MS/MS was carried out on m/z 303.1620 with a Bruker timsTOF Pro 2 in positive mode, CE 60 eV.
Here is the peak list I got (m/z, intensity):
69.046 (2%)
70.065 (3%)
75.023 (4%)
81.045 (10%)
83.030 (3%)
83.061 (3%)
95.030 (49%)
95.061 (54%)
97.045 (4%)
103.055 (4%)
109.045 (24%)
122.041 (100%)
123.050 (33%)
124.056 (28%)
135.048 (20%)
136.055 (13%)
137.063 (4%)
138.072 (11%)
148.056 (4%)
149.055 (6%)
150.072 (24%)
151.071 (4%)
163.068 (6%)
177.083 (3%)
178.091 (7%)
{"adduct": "[M+H]+", "formula": "C16H19FN4O", "smiles": "Cc1nccn1CC(=O)N1CCN(c2ccc(F)cc2)CC1"}
